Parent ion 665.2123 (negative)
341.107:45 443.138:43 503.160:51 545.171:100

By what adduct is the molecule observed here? [M-H]-. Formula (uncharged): C24H42O21. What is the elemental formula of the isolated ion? C24H41O21-. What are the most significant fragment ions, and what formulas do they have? 545.171 C20H33O17-; 503.160 C18H31O16-; 341.107 C12H21O11-. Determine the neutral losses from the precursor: C6H10O5 (an anhydrohexose) to 503.160. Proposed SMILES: C1(OCC2OC(OCC3OC(OCC4OC(O)C(O)C(O)C4O)C(O)C(O)C3O)C(O)C(O)C2O)OC(CO)C(O)C(O)C1O. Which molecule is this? Isomaltotetraose. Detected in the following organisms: Lentinula edodes. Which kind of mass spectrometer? Orbitrap ID-X. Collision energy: NCE 15%.
